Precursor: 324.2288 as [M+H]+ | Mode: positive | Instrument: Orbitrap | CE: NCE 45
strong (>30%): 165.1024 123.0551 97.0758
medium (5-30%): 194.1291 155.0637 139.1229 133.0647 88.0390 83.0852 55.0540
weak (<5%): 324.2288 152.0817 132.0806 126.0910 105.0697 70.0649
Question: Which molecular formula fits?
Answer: C17H29N3O3
Question: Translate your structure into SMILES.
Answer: CCCn1nc(C)c(C(=O)NCC(CC)(CC)C(=O)OC)c1C
